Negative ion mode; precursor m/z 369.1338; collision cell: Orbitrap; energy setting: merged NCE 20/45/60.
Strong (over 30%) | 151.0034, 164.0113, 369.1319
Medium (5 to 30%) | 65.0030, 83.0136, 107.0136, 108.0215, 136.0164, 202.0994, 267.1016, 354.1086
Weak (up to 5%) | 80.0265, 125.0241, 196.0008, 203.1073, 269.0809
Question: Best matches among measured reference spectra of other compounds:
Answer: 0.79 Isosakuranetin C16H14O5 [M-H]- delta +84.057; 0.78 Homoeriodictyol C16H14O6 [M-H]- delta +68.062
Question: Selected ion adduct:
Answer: [M-H]-
Question: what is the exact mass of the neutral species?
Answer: 370.1416
Question: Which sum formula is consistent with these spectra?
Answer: C21H22O6
Question: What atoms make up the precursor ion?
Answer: C21H21O6-
Question: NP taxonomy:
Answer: Shikimates and Phenylpropanoids > Isoflavonoids > Isoflavanones
Question: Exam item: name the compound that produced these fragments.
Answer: 5'-Prenylhomoeriodictyol
Question: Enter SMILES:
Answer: COc1cc(C2CC(=O)c3c(O)cc(O)cc3O2)cc(CC=C(C)C)c1O
